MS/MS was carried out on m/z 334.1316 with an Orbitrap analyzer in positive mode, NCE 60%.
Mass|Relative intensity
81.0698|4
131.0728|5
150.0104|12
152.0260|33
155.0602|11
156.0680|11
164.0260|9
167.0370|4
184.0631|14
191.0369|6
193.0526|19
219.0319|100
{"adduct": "[M+H]+", "formula": "C17H20ClN3O2", "groups": "amide; benzene ring; pyrazole; aryl chloride", "smiles": "Cc1c(C(=O)NC2(C)CCOCC2)cnn1-c1ccccc1Cl"}
